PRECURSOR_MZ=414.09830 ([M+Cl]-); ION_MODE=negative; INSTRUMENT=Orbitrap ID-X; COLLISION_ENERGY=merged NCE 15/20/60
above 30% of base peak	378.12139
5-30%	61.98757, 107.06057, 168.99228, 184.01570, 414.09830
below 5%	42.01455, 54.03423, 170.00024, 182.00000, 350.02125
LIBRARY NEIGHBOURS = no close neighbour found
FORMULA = C18H22ClN3O4
SMILES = COc1cc(CNC(=O)c2n[nH]c3c2CC(C)OC3C)cc(Cl)c1OC
